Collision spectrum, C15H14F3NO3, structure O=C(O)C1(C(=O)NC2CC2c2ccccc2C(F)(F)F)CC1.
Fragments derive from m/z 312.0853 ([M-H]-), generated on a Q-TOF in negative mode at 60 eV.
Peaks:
84.0446; 4% [C4H6NO-] | 113.0401; 28% [C9H5-] | 131.0304; 3% [C9H4F-] | 133.0462; 100% [C9H6F-] | 138.0355; 4% [C10H4N-] | 139.0433; 12% [C10H5N-] | 140.0506; 30% [C10H6N-] | 141.0348; 3% [C10H5O-] | 145.0270; 53% [C7H4F3-] | 158.0412; 22% [C10H5FN-] | 160.0573; 13% [C10H7FN-] | 161.0405; 3% | 166.0647; 2% | 168.0454; 15% [C11H6NO-] | 208.0766; 3% [C14H10NO-]
